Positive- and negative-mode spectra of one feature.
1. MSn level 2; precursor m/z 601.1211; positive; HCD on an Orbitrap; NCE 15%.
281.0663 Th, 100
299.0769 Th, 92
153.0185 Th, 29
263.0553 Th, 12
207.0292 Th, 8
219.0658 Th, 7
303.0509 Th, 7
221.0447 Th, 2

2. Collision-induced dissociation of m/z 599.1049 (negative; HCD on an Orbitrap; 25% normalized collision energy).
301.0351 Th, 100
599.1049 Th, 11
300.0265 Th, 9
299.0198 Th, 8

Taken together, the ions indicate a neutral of 600.1138 from 601.1211 as [M+H]+, 600.1122 from 599.1049 as [M-H]-.
Question: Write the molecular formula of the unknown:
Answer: C28H24O15
Question: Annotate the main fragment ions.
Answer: from the [M+H]+ precursor, 299.0769 C13H15O8+; 281.0663 C13H13O7+; 263.0553 C13H11O6+; 207.0292 C10H7O5+; 153.0185 C7H5O4+
Question: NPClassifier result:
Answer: Shikimates and Phenylpropanoids > Flavonoids
Question: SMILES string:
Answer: CC1OC(Oc2c(-c3ccc(O)c(O)c3)oc3cc(O)cc(O)c3c2=O)C(OC(=O)c2cc(O)c(O)c(O)c2)C(O)C1O
Question: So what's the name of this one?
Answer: 2''-O-Galloylquercitrin
